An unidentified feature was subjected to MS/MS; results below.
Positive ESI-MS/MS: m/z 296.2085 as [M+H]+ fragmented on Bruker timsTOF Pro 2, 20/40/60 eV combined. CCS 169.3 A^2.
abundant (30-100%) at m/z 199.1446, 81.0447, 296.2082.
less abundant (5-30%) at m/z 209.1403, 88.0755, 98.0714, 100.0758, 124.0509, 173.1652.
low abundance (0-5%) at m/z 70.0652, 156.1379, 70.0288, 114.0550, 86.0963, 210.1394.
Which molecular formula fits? C14H25N5O2. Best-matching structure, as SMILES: CC(C)C(CNC(=O)NCc1cc[nH]n1)N1CCOCC1.
